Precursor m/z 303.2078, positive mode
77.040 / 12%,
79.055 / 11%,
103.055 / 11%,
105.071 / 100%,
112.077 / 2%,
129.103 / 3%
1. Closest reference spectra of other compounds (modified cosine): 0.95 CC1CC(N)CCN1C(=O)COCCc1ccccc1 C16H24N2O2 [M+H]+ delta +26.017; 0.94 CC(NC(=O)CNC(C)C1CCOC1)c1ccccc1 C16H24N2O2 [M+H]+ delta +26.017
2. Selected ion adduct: [M+H]+
3. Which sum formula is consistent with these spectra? C18H26N2O2
4. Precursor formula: C18H27N2O2+
5. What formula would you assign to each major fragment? 129.103 C6H13N2O+; 105.071 C8H9+; 103.055 C8H7+; 79.055 C6H7+; 77.040 C6H5+
6. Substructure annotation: amide; secondary amine; benzene ring; morpholine; pyrrolidine
7. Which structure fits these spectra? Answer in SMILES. Cc1cccc(CC(CC)C(=O)N2CCOC3CNCC32)c1
8. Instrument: Bruker timsTOF Pro 2
9. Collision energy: 60 eV
